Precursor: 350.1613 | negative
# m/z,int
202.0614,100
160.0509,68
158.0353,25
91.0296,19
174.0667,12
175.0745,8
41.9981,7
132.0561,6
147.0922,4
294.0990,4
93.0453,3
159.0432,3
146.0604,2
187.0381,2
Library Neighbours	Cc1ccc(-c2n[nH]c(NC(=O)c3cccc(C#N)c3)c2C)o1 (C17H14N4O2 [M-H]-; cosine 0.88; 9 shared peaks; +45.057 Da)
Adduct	[M-H]-
Formula	C19H21N5O2
Diagnostic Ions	41.9981 = cyanate
Rdbe	12
Smiles	[nH]1nc(NC(=O)c2ccc(NCC3CC3)nc2)c(C)c1-c1ccc(C)o1
Instrument	Orbitrap ID-X
Collision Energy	NCE 60%
